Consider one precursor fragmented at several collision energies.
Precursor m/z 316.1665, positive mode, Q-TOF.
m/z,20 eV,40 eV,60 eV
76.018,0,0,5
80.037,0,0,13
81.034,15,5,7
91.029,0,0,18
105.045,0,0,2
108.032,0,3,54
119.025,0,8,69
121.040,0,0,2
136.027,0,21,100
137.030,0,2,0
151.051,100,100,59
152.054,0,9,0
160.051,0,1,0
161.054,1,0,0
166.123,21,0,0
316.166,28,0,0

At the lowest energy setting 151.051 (C7H7N2O2+) is the base peak; at the highest, 136.027 (C6H4N2O2+) is.
- which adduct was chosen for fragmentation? [M+H]+
- Fragmentation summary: 166.123 C10H16NO+; 151.051 C7H7N2O2+; 136.027 C6H4N2O2+; 119.025 C6H3N2O+; 108.032 C5H4N2O+; 91.029 C5H3N2+; 81.034 C5H5O+; 80.037 C4H4N2+
- Candidate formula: C17H21N3O3
- Proposed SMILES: c1(OC)ccc(NC(=O)N(Cc2ccco2)C2CCCC2)cn1
